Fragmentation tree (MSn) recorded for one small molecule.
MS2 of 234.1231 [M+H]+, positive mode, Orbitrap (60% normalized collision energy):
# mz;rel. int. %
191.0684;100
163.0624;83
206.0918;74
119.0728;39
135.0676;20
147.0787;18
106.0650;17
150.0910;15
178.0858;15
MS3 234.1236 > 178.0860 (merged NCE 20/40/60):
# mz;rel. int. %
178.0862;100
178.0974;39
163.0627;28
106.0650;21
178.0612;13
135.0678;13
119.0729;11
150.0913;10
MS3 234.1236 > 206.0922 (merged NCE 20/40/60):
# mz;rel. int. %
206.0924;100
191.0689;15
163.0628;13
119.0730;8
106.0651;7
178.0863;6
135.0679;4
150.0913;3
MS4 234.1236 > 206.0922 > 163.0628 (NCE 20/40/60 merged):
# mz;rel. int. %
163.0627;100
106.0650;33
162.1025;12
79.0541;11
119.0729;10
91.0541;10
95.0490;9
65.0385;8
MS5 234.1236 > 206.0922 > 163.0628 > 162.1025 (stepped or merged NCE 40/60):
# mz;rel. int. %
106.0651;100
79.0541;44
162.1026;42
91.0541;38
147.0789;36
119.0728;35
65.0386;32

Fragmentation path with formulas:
C12H16N3O2+ -(C2H4N2)-> C10H12NO2+
C12H16N3O2+ -(C2H4)-> C10H12N3O2+ -(CH3N2)-> C9H9NO2+
Formula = C12H15N3O2
Smiles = CCc1cc(C(=O)O)c2c(C)nn(CC)c2n1
